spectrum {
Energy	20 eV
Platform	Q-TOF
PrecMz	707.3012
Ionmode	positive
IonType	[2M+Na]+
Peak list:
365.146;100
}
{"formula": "C17H21F3N2O2"}
